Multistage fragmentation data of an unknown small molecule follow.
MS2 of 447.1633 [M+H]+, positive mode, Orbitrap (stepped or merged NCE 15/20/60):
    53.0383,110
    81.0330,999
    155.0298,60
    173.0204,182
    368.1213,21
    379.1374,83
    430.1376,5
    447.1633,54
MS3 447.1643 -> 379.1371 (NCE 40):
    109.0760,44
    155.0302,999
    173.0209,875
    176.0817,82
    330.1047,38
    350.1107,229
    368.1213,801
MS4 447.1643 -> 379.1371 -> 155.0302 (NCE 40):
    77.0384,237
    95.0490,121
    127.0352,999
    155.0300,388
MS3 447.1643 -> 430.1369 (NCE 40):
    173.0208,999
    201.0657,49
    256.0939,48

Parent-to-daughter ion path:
C22H22F3N4O3+ -(C4H4O)-> C18H18F3N4O2+ -(C10H13FN4O)-> C8H5F2O+
C22H22F3N4O3+ -(H3N)-> C22H19F3N3O3+
{"formula": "C22H21F3N4O3", "smiles": "O=C(NCc1ccco1)c1cc(C2CCN(C(=O)c3cccc(C(F)(F)F)c3)CC2)[nH]n1"}
